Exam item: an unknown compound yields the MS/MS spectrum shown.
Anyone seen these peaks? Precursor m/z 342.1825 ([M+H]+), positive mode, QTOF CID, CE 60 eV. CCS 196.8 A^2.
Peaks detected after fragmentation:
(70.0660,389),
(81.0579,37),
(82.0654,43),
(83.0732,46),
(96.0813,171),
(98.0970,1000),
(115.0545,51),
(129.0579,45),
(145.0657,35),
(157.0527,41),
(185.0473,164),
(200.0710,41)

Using [M+H]+, the arithmetic 342.1825 - 1.0073 gives 341.1752 Da for M.
We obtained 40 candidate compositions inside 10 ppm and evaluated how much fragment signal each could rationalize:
C19H23N3O3 +3.8 ppm, 79%
C14H24ClN7O +6.3 ppm, 77%
C16H25ClFN5 -8.9 ppm, 79%
Tied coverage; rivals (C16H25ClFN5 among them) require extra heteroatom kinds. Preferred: C19H23N3O3, +3.8 ppm, RDBE 10.
What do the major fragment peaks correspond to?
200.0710 C12H10NO2+, loss of C7H14N2O
185.0473 C11H7NO2+, loss of C8H17N2O
98.0970 C6H12N+, loss of C13H12N2O3
96.0813 C6H10N+, loss of C13H14N2O3
83.0732 C5H9N+, loss of C14H15N2O3
82.0654 C5H8N+, loss of C14H16N2O3
70.0660 C4H8N+, loss of C15H16N2O3
Product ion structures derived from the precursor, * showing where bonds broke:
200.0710 *c1ccc(Oc2cccc(OC)c2)cn1
185.0473 *Oc1cccc(Oc2ccc(*)nc2)c1
98.0970 *C1CCCN(C)C1
96.0813 *C1CCCN(C)C1
What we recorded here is 5-(3-methoxyphenoxy)-N-(1-methylpiperidin-3-yl)pyridine-2-carboxamide, with formula C19H23N3O3 and SMILES COc1cccc(Oc2ccc(C(=O)NC3CCCN(C)C3)nc2)c1.
